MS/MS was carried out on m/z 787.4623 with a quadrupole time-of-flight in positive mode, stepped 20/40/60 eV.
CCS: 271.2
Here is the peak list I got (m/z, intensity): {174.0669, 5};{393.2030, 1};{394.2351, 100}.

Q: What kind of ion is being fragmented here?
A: [2M+H]+
Q: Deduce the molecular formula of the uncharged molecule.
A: C21H27N7O
Q: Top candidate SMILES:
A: Cc1nn(C)c2ncc(C(=O)N3CCCC(c4nnc5n4CCCCC5)C3)cc12
